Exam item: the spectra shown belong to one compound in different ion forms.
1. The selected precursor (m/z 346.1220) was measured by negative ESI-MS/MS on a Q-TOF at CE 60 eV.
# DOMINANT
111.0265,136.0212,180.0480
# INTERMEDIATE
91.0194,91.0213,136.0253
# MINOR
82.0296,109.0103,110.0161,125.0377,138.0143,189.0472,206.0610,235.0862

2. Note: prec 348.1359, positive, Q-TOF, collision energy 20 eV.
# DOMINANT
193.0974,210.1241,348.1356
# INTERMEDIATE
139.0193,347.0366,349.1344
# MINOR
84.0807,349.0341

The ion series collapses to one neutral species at 347.1293 from 346.1220 as [M-H]-; 347.1286 from 348.1359 as [M+H]+.
- Molecular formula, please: C17H18FN3O4
- What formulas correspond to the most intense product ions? from the [M+H]+ precursor, 210.1241 C10H16N3O2+, 193.0974 C10H13N2O2+, 139.0193 C7H4FO2+
- Give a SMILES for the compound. Cc1cc(C(=O)N2CCCC(NC(=O)c3cccc(F)c3O)C2)on1
